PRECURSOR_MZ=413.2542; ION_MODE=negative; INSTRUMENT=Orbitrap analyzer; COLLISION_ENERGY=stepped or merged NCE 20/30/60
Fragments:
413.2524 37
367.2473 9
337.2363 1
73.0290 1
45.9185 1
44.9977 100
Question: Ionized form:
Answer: [M+HCOO]-
Question: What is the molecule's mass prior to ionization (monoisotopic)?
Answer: 368.2563
Question: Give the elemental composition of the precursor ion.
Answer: C22H37O7-
Question: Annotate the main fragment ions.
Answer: 367.2473 C21H35O5-
Question: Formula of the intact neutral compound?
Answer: C21H36O5
Question: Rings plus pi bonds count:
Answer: 4
Question: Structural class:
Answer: Hydroxysteroids
Question: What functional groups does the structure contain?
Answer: alcohol, steroid-type tetracycle
Question: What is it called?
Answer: Cortol
Question: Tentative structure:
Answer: CC12CCC(O)CC1CCC1C2C(O)CC2(C)C1CCC2(O)C(O)CO
